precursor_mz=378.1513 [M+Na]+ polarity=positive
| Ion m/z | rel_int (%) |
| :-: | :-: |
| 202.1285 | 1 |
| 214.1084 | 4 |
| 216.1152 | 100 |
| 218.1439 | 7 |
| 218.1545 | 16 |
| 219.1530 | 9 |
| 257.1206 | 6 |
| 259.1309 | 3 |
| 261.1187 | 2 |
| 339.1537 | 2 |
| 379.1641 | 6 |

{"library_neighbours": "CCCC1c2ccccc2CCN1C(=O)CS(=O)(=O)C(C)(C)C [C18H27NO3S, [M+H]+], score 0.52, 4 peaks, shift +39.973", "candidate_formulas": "C18H26FNO3S (+0.9 ppm), C14H25F3N3O2P (-4.4 ppm), C11H27ClN7O2P (-8.9 ppm); 49 CHNOPSFCl formulas within 10 ppm", "formula": "C18H26FNO3S", "fragments": "218.1545 C14H20NO+, 216.1152 C12H16FNNa+", "smiles": "CC(C)(C)S(=O)(=O)CC(=O)N1CCC(Cc2cccc(F)c2)CC1", "instrument": "Bruker timsTOF Pro 2", "collision_energy": "40 eV", "ccs": "196.6"}
